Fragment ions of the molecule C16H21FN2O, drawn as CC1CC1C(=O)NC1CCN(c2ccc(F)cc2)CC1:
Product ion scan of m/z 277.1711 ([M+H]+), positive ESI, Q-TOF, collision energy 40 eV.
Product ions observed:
83.050 57 C5H7O+
95.030 2 C6H4F+
122.041 19 C7H5FN+
124.057 50 C7H7FN+
136.056 5 C8H7FN+
148.056 2 C9H7FN+
150.072 26 C9H9FN+
163.079 5 C10H10FN+
166.124 5 C10H16NO+
176.088 8 C11H11FN+
178.103 100 C11H13FN+
195.130 2 C11H16FN2+
